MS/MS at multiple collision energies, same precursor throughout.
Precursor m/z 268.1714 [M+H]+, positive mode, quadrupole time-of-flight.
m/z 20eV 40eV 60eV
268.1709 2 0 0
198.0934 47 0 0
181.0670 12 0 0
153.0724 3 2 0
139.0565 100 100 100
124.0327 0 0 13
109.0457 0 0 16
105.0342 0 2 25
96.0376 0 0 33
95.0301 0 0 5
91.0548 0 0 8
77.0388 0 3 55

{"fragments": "198.0934 C10H13FNO2+, 181.0670 C10H10FO2+, 139.0565 C8H8FO+, 124.0327 C7H5FO+, 109.0457 C7H6F+, 96.0376 C6H5F+, 77.0388 C6H5+", "formula": "C15H22FNO2", "smiles": "CCC(C)(C)NC(=O)CCc1ccc(OC)c(F)c1"}
